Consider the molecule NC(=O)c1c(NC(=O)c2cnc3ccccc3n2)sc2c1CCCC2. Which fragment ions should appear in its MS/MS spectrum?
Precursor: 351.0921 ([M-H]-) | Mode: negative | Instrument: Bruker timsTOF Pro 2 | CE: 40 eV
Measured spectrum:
150.003|51 C7H4NOS-,172.051|13 C9H6N3O-,178.033|100 C9H8NOS-,305.053|27,333.083|67 C18H13N4OS-,351.094|10 C18H15N4O2S-
